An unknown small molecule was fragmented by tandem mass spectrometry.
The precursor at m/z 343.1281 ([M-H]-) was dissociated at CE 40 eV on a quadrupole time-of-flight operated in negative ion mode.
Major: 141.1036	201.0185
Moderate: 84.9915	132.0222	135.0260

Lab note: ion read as [M-H]-, so M = 343.1281 + 1.0073 = 344.1354 Da.
Mass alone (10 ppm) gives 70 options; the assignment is C16H19F3N2O3, error +1.7 ppm, RDBE 7.
Subformula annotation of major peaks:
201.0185 C9H4F3O2-, loss of C7H14N2O
141.1036 C7H13N2O-, loss of C9H5F3O2
132.0222 C8H4O2-, loss of C8H14F3N2O
84.9915 CF3O-, loss of C15H18N2O2
Portions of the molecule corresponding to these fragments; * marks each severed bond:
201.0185 *C(=O)Cc1ccc(OC(F)(F)F)cc1
141.1036 *N1CC(C(N)=O)CCC1C
132.0222 *Oc1ccc(CC(*)=O)cc1
84.9915 *OC(F)(F)F
Hence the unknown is CC1CCC(C(N)=O)CN1C(=O)Cc1ccc(OC(F)(F)F)cc1, corresponding to C16H19F3N2O3.
